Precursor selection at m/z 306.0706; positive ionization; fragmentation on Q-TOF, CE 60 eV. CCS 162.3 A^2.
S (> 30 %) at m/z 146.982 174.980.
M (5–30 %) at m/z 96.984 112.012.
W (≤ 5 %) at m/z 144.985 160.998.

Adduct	[M+H]+
Formula	C13H14ClF2NO3
Precursor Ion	C13H15ClF2NO3+
Rdbe	6
Smiles	COC1CC(CO)N(C(=O)c2cc(F)c(Cl)cc2F)C1
